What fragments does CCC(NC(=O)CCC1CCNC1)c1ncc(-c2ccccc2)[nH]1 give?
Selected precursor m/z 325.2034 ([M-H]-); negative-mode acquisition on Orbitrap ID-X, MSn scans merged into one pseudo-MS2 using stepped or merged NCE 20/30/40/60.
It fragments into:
41.9983	73
141.1032	87
183.0926	100
184.0878	11
200.1193	29
213.1144	27
325.2047	34
